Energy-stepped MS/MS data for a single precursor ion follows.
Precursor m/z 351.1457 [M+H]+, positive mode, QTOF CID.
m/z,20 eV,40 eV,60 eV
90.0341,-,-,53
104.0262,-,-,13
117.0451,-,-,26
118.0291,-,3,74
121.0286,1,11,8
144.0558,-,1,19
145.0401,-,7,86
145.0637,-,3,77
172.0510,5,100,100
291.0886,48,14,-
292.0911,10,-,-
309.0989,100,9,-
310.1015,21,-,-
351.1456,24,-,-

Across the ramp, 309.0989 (C16H13N4O3+) is the base peak at the low end and 172.0510 (C9H6N3O+) at the high end.
formula	C19H18N4O3
smiles	CC(C)OC(=O)c1ccc(NC(=O)c2ccc(-n3cncn3)cc2)cc1
